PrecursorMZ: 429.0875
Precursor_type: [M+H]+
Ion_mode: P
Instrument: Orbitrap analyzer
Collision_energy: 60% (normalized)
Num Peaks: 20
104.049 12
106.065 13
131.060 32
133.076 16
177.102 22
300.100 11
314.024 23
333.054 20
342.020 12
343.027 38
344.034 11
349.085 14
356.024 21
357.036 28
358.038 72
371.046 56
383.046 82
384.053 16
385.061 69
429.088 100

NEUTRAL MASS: 428.0807
FORMULA: C21H18Cl2N4O2
FRAGMENTS: 385.061 C19H15Cl2N4O+, 383.046 C19H13Cl2N4O+, 371.046 C18H13Cl2N4O+
NAME: 4,6-dichloro-1-methyl-3-[5-(4-morpholinyl)-1H-benzimidazol-2-yl]-2(1H)-quinolinone
SMILES: Cn1c(=O)c(-c2nc3ccc(N4CCOCC4)cc3[nH]2)c(Cl)c2cc(Cl)ccc21
